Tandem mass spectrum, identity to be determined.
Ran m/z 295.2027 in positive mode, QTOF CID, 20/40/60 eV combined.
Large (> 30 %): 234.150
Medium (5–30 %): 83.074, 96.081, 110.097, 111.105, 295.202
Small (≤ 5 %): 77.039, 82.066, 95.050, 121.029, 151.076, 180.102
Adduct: [M+H]+
Formula: C16H26N2O3
Smiles: O(C)c1ccccc1OCCN1CCCC(NCCO)C1
